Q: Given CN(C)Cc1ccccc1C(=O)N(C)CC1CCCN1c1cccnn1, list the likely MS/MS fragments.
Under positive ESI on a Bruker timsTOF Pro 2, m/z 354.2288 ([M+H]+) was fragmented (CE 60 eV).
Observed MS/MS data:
**30-100%** 91.0547 [C7H7+], 119.0493 [C8H7O+], 162.0918 [C10H12NO+]
**5-30%** 162.1039 [C9H12N3+]
**0-5%** 108.0555 [C5H6N3+], 134.0719 [C7H8N3+]
